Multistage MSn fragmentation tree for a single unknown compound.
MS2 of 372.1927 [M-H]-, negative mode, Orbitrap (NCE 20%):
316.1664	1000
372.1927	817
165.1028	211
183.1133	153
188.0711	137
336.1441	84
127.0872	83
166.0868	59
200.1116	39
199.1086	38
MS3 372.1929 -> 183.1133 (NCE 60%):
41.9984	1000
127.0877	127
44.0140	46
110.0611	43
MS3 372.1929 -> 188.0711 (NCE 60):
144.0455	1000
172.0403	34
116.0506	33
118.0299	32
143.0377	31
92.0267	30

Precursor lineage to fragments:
C20H26N3O4- -(C11H11NO2)-> C9H15N2O2-
C20H26N3O4- -(C9H16N2O2)-> C11H10NO2-
FORMULA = C20H27N3O4
SMILES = CCC(=O)N1CCCCC1C(=O)NC1CC(=O)N(c2cccc(OC)c2)C1
